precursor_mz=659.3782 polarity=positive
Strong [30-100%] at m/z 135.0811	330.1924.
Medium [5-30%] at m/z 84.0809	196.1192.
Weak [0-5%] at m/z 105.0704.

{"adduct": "[2M+H]+", "formula": "C17H23N5O2", "fragments": "330.1924 C17H24N5O2+, 196.1192 C8H14N5O+, 135.0811 C9H11O+", "diagnostic_ions": "84.0809 = tetrahydropyridinium (piperidine type)", "rdbe": "9", "smiles": "COc1ccccc1C(C)NC(=O)c1cn(C2CCNCC2)nn1", "instrument": "Bruker timsTOF Pro 2", "collision_energy": "20/40/60 eV combined", "ccs": "267.3"}
